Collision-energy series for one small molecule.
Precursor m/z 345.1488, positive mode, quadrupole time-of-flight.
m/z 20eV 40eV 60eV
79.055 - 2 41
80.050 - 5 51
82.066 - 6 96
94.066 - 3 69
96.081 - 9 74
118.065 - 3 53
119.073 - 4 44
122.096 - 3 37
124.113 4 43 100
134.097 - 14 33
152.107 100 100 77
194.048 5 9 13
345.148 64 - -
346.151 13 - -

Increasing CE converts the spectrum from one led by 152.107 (C9H14NO+) to one led by 124.113 (C8H14N+).
{"adduct": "[M+H]+", "formula": "C18H21ClN4O", "smiles": "O=C(Nc1cccc(Cl)c1-n1cccn1)C1CCN(C2CC2)CC1", "name": "N-[3-chloro-2-(1H-pyrazol-1-yl)phenyl]-1-cyclopropylpiperidine-4-carboxamide"}
